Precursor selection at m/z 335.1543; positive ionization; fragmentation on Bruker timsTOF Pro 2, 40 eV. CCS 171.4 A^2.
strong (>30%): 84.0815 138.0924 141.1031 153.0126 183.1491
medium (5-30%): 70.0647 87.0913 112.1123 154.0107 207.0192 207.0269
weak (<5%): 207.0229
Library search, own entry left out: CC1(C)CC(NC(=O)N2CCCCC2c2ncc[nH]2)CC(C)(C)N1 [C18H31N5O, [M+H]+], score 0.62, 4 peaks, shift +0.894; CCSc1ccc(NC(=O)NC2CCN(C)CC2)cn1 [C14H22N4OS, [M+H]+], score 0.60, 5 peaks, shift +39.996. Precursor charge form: [M+H]+. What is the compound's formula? C16H22N4O2S. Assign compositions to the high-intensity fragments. 153.0126 C6H5N2OS+, 141.1031 C7H13N2O+, 138.0924 C8H12NO+. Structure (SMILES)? CC1CN(C(=O)CCn2cnc3sccc3c2=O)CC1N(C)C.
